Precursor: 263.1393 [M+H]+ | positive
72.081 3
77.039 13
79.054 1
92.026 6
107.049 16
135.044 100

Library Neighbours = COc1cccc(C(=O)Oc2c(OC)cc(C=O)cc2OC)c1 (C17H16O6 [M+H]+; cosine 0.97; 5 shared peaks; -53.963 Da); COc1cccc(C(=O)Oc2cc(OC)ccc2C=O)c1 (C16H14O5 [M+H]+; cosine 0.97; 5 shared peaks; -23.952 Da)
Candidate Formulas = C14H18N2O3 (+1.1 ppm), C14H21ClF2 (+7.8 ppm), C12H15FN6 (-8.4 ppm); 13 CHNOPSFCl formulas within 10 ppm
Formula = C14H18N2O3
Fragments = 135.044 C8H7O2+; 107.049 C7H7O+; 92.026 C6H4O+; 77.039 C6H5+
Groups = amide, methoxy, benzene ring, pyrrolidine
Smiles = COc1ccc(C(=O)NCC(=O)N2CCCC2)cc1
Name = 4-methoxy-N-[2-oxo-2-(pyrrolidin-1-yl)ethyl]benzamide
Instrument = Bruker timsTOF Pro 2
Collision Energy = 40 eV
Ccs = 161.5
